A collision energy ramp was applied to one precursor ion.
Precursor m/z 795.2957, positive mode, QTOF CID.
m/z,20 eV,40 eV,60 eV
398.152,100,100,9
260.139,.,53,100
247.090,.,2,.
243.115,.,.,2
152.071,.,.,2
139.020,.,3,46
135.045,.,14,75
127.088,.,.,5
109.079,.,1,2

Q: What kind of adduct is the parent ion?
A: [2M+H]+
Q: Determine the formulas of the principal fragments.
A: 260.139 C14H18N3O2+
Q: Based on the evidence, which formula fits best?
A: C21H20FN3O4
Q: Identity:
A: 3-fluoro-4-{4-[5-(2-methoxyphenyl)-1,2,4-oxadiazol-3-yl]piperidine-1-carbonyl}phenol
Q: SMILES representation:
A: COc1ccccc1-c1nc(C2CCN(C(=O)c3ccc(O)cc3F)CC2)no1
